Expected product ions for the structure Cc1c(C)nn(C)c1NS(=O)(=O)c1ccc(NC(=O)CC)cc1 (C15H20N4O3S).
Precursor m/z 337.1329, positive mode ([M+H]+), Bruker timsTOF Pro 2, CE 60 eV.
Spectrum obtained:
strong (>30%): 124.088 [C6H10N3+]
medium (5-30%): 83.061 97.077 [C5H9N2+] 107.061 [C6H7N2+]
weak (<5%): 80.050 [C5H6N+] 95.061 [C5H7N2+]
